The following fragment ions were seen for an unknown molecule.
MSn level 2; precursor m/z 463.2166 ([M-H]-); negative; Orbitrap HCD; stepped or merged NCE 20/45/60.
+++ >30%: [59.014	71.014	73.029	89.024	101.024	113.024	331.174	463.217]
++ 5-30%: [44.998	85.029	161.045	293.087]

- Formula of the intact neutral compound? C21H36O11
- Structure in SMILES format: CC12CCC(C(OC3OC(COC4OCC(O)(CO)C4O)C(O)C(O)C3O)C1)C(C)(C)O2
